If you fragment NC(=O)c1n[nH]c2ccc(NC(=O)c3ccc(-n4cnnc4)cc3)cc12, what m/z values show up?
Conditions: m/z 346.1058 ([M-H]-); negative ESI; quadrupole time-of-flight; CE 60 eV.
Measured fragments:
m/z	68.0248	102.0338	115.0293	116.0377	117.0452	130.0302	131.0485	132.0566	142.0412	144.0566	158.0363	204.0691
Rel. Int.	19	5	9	29	100	3	25	4	6	41	62	2
